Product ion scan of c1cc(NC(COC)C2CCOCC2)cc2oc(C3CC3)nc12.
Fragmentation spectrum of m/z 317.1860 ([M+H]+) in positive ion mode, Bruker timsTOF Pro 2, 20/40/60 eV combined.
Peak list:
67.055 | 49 (C5H7+)
77.039 | 162 (C6H5+)
79.055 | 84 (C6H7+)
80.050 | 136 (C5H6N+)
81.071 | 185 (C6H9+)
83.050 | 148 (C5H7O+)
91.055 | 123 (C7H7+)
93.070 | 202 (C7H9+)
111.081 | 272 (C7H11O+)
143.107 | 163 (C8H15O2+)
173.071 | 50 (C10H9N2O+)
174.079 | 152 (C10H10N2O+)
175.087 | 612 (C10H11N2O+)
187.087 | 502 (C11H11N2O+)
285.160 | 345 (C17H21N2O2+)
317.187 | 999 (C18H25N2O3+)
CCS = 181.1
